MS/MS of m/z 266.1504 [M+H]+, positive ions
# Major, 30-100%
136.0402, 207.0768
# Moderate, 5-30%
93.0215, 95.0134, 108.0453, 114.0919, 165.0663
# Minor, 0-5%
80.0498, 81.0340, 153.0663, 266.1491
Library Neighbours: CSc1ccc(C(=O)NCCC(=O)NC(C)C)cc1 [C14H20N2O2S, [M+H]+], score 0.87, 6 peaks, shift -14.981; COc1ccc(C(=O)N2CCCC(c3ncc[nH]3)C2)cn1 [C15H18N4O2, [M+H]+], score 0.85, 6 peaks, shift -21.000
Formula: C13H19N3O3
Groups: amide, methoxy, pyridine
Smiles: CCCNC(=O)CCNC(=O)c1ccc(OC)nc1
Name: 3-[(6-methoxypyridin-3-yl)formamido]-N-propylpropanamide
Instrument: Bruker timsTOF Pro 2
Collision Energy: stepped 20/40/60 eV
Ccs: 166.0
